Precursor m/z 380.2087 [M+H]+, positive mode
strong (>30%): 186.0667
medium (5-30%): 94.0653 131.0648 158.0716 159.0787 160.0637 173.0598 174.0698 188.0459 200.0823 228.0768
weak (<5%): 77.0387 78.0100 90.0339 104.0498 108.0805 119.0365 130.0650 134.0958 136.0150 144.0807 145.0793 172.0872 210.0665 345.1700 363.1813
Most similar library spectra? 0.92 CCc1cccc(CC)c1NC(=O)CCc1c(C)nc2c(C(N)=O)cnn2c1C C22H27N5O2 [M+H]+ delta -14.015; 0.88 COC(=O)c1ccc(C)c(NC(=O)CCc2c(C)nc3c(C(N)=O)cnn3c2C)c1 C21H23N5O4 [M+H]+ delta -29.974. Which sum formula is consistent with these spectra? C21H25N5O2. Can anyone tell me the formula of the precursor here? C21H26N5O2+. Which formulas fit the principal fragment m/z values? 228.0768 C12H10N3O2+; 200.0823 C11H10N3O+; 186.0667 C10H8N3O+. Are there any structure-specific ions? 77.0387 = phenyl. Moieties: amide, benzene ring, pyrazole, pyrimidine. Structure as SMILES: CCc1cccc(C)c1NC(=O)CCc1c(C)nc2c(C(N)=O)cnn2c1C. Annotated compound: 6-{2-[(2-ethyl-6-methylphenyl)carbamoyl]ethyl}-5,7-dimethylpyrazolo[1,5-a]pyrimidine-3-carboxamide. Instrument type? Bruker timsTOF Pro 2. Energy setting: 60 eV. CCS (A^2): 193.3.
